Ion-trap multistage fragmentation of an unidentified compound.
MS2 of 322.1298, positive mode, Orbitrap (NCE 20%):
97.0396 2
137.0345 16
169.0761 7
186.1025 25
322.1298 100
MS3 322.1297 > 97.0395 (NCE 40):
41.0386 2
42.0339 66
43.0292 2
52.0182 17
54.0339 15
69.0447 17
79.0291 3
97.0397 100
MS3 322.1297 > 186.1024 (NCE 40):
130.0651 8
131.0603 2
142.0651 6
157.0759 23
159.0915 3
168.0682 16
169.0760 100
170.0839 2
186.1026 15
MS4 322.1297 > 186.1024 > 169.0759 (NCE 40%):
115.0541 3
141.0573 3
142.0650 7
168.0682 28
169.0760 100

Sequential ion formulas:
C17H16N5O2+ -(C13H11N3O)-> C4H5N2O+
C17H16N5O2+ -(C6H4N2O2)-> C11H12N3+ -(H3N)-> C11H9N2+
Q: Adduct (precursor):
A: [M+H]+
Q: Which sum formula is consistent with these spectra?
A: C17H15N5O2
Q: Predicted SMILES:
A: O=C(Cn1ncccc1=O)NCc1cccnc1-c1cccnc1
